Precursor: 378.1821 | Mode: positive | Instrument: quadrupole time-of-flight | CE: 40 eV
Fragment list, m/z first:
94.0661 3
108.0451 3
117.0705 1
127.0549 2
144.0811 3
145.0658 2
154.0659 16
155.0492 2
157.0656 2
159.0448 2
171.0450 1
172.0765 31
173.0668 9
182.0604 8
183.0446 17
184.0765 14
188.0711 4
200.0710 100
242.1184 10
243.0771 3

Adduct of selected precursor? [M+H]+. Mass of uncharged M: 377.1739. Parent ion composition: C22H24N3O3+. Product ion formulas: 200.0710 C12H10NO2+, 184.0765 C12H10NO+, 183.0446 C12H7O2+, 172.0765 C11H10NO+, 154.0659 C11H8N+. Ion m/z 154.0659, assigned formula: C11H8N+. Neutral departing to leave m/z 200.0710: C10H14N2O. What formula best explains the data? C22H23N3O3. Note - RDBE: 13. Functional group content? urea; benzene ring; pyridine. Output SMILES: CCCOc1ccccc1Oc1ncccc1CNC(=O)Nc1ccccc1.
